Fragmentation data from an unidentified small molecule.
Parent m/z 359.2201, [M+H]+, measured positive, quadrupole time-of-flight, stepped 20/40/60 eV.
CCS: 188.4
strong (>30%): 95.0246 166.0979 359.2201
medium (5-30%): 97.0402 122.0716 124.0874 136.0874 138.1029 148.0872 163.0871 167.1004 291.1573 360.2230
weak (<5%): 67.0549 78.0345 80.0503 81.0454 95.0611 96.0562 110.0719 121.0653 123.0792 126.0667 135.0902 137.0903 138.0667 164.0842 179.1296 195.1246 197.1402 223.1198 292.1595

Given [M+H]+, one obtains M = 359.2201 - 1.0073 = 358.2128 Da.
formula_candidates=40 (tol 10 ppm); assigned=C18H26N6O2; error=+3.1 ppm; rdbe=9
Here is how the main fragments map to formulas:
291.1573 C13H19N6O2+, loss of C5H8
166.0979 C8H12N3O+, loss of C10H15N3O
136.0874 C7H10N3+, loss of C11H17N3O2
124.0874 C6H10N3+, loss of C12H17N3O2
95.0246 C4H3N2O+, loss of C14H24N4O
Structural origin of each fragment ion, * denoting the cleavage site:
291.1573 *n1nccc1C(=O)N(C)CC1OCCC1c1nc(C)n[nH]1
166.0979 *CC1OCCC1c1nc(C)n[nH]1
124.0874 *CCC(*)c1nc(C)n[nH]1
95.0246 *C(=O)c1ccnn1*
Result: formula C18H26N6O2, SMILES Cc1n[nH]c(C2CCOC2CN(C)C(=O)c2ccnn2CC2CCC2)n1
